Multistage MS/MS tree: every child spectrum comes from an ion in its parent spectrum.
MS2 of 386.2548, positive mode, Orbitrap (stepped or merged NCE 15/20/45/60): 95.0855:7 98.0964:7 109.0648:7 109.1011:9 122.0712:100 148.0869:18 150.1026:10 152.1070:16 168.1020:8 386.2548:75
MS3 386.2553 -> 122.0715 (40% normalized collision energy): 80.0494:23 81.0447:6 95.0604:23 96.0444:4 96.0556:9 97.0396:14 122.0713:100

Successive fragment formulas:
C21H32N5O2+ -(C15H24N2O2)-> C6H8N3+
Selected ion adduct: [M+H]+
Neutral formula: C21H31N5O2
Which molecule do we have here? buspirone
Assigned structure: O=C1CC2(CCCC2)CC(=O)N1CCCCN1CCN(c2ncccn2)CC1
